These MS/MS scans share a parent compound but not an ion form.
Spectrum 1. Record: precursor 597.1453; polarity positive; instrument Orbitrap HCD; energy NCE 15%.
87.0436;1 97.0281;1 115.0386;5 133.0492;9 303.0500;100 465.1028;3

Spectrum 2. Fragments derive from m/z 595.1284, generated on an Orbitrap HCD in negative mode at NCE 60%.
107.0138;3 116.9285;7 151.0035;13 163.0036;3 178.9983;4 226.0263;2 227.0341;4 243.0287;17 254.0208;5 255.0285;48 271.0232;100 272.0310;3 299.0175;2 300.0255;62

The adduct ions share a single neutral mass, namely 596.1380 from 597.1453 as [M+H]+, 596.1357 from 595.1284 as [M-H]-.
formula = C26H28O16
fragments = from the [M+H]+ precursor, 465.1028 C21H21O12+, 303.0500 C15H11O7+, 133.0492 C5H9O4+, 115.0386 C5H7O3+
class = Flavonoids / Flavonoid glycosides
smiles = O=c1c(OC2OC(CO)C(O)C(O)C2OC2OCC(O)(CO)C2O)c(-c2ccc(O)c(O)c2)oc2cc(O)cc(O)c12
main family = Asteraceae
